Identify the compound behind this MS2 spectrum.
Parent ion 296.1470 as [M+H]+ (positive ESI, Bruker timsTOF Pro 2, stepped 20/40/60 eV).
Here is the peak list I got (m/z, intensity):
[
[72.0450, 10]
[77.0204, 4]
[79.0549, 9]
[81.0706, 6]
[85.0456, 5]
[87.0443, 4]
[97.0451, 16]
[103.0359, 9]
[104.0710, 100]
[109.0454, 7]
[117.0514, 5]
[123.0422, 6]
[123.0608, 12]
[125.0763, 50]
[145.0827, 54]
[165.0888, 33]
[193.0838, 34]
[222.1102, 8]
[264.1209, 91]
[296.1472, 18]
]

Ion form [M+H]+; neutral M computed as 296.1470 - 1.0073 = 295.1397.
22 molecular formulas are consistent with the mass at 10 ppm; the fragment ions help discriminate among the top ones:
C13H20F3NO3 +0.7 ppm, 96%
C11H17N7O3 +1.5 ppm, 79%
C16H19F2NO2 +4.5 ppm, 92%
Peak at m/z 165.0888: consistent with C8H12F3+ from C13H20F3NO3, impossible for C16H19F2NO2.
On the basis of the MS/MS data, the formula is C13H20F3NO3 (+0.7 ppm; 3 rings and double bonds).
Interpreting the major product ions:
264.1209 C12H17F3NO2+, loss of methanol (CH4O)
193.0838 C9H12F3O+, loss of C4H9NO2
165.0888 C8H12F3+, loss of C5H9NO3
145.0827 C8H11F2+, loss of C5H10FNO3
125.0763 C8H10F+, loss of C5H11F2NO3
104.0710 C4H10NO2+, loss of C9H11F3O
97.0451 C6H6F+, loss of C7H15F2NO3
The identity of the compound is COC(=O)CCNC(=O)CC1CCC(C(F)(F)F)CC1, formula C13H20F3NO3.
